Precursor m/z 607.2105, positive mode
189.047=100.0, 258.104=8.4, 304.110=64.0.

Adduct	[2M+H]+
Neutral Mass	303.1019
Formula	C15H14FN3O3
Groups	carboxylic acid, amide, benzene ring, pyrrolidine, pyrazole, aryl fluoride
Smiles	O=C(O)C1CCCN1C(=O)c1ccc(-n2cccn2)c(F)c1
Instrument	Bruker timsTOF Pro 2
Collision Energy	40 eV
Ccs	228.4
